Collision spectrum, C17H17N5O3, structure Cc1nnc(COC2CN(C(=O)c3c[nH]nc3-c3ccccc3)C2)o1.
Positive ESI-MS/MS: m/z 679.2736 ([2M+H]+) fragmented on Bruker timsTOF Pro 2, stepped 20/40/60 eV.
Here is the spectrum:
strong (>30%): 340.1415
medium (5-30%): 171.0579
CCS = 241.2
